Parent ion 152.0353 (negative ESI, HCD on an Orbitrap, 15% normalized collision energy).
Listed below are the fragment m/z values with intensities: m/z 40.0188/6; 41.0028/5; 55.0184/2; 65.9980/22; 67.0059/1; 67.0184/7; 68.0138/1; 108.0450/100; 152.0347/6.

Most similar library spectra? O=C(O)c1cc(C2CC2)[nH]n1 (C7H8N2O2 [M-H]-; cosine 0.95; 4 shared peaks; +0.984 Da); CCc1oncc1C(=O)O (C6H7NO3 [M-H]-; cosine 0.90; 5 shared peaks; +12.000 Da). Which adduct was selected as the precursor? [M-H]-. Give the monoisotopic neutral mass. 153.0426. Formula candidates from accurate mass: C7H7NO3 (-0.1 ppm), C5H9F2NS (+1.3 ppm). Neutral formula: C7H7NO3. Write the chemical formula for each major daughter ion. 108.0450 C6H6NO-; 65.9980 C3NO-; 40.0188 C2H2N-. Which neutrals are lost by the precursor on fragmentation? CO2 (carbon dioxide) to 108.0450. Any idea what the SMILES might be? O=C(O)c1cnoc1C1CC1.
